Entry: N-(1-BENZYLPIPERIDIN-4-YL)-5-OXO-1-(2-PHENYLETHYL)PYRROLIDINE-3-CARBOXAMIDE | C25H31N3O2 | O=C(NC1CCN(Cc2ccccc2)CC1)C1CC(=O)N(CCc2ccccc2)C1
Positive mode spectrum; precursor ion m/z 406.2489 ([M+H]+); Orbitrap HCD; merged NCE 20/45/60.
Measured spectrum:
           m/z  intensité (%)    attribution
--------------------------------------------
       91.0538            100          C7H7+
      406.2483             80    C25H32N3O2+
      174.1276             18       C12H16N+
      105.0695              5          C8H9+
       84.0804              5        C5H10N+
       82.0648              5         C5H8N+
      134.0960              4        C9H12N+
      173.0207              4
      273.1602              4    C16H21N2O2+
      224.1436              3
       65.0383              2          C5H5+
